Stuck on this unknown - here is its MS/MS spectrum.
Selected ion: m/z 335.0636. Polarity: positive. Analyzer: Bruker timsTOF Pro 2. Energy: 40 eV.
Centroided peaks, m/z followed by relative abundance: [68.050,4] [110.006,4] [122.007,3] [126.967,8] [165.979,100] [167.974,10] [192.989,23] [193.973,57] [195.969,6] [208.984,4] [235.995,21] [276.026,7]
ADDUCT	[M+H]+
PRECURSOR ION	C14H15N4O2S2+
FRAGMENTS	276.026 C12H10N3OS2+, 235.995 C9H6N3OS2+, 165.979 C7H4NS2+, 68.050 C4H6N+
FORMULA	C14H14N4O2S2
GROUPS	amide, thiophene, thiazole
SMILES	C(C)(C)(NC(C)=O)c1noc(-c2cnc(-c3ccsc3)s2)n1
NAME	N-(2-{5-[2-(thiophen-3-yl)-1,3-thiazol-5-yl]-1,2,4-oxadiazol-3-yl}propan-2-yl)acetamide
